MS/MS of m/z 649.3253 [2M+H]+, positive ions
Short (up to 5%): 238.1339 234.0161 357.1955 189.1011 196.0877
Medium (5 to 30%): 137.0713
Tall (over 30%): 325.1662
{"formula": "C18H20N4O2", "smiles": "CC(C)c1[nH]ncc1C(=O)N1CCOC(c2cccc(C#N)c2)C1", "instrument": "Bruker timsTOF Pro 2", "collision_energy": "stepped 20/40/60 eV", "ccs": "243.7"}
